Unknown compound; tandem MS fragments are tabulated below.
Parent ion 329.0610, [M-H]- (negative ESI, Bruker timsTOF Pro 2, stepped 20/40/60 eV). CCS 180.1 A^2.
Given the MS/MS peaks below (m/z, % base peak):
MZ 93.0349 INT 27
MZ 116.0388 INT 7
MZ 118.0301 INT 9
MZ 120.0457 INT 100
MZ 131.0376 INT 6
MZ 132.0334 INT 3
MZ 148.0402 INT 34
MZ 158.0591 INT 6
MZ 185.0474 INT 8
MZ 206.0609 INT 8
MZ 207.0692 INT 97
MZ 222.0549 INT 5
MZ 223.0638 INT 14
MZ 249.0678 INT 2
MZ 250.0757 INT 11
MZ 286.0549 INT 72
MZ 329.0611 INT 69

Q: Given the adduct [M-H]-, what is the neutral mass? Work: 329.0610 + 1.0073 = 330.0683 Da.
Elemental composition C16H14N2O4S (+2.6 ppm, RDBE 11), picked from 95 formulas within 10 ppm.
Fragment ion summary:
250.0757 C15H10N2O2-, loss of CH3O2S
116.0388 C7H4N2-, loss of C9H9O4S
93.0349 C6H5O-, loss of C10H8N2O3S
Observed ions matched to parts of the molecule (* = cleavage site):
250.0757 *c1ccc(-c2noc(Cc3cccc(O)c3)n2)cc1
93.0349 *c1cccc(O)c1
Output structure CS(=O)(=O)c1ccc(-c2noc(Cc3cccc(O)c3)n2)cc1, formula C16H14N2O4S.
